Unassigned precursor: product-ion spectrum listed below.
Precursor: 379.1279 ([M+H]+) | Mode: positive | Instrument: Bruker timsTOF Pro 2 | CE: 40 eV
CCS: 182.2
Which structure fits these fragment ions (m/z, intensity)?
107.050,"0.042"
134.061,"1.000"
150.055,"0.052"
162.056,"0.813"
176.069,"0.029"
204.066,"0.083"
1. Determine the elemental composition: C19H17F3N2O3
2. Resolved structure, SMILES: O=C(CCN1C(=O)COc2ccccc21)N(CC(F)(F)F)c1ccccc1
